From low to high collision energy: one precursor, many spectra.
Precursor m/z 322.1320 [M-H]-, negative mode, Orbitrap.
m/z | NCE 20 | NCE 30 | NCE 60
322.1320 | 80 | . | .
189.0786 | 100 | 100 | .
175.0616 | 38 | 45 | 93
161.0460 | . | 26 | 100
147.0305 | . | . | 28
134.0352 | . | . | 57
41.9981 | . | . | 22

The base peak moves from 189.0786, C9H9N4O-, at the lowest energy to 161.0460, C7H5N4O-, at the highest.
Q: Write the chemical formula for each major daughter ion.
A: 189.0786 C9H9N4O-, 175.0616 C8H7N4O-, 161.0460 C7H5N4O-, 147.0305 C6H3N4O-, 41.9981 CNO-
Q: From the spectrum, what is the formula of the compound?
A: C17H17N5O2
Q: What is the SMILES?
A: O=C(Cn1cnc2nc3n(c2c1=O)CCC3)NCc1ccccc1
